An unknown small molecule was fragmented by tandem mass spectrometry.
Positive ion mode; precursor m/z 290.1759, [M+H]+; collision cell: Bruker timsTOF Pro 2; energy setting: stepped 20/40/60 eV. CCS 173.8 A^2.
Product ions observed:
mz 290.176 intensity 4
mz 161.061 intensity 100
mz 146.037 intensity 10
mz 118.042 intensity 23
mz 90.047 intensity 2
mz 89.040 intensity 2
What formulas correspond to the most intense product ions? 161.061 C10H9O2+; 146.037 C9H6O2+; 118.042 C8H6O+. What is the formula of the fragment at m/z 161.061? C10H9O2+. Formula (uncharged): C17H23NO3. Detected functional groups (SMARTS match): alcohol; methoxy; tertiary amine; benzene ring; piperidine; furan. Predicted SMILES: COc1ccc2oc(CN3CCCC(CCO)C3)cc2c1.
